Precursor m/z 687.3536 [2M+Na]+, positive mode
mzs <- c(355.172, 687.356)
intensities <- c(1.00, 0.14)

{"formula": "C15H23F3N4O", "instrument": "Bruker timsTOF Pro 2", "collision_energy": "20 eV", "ccs": "266.6"}
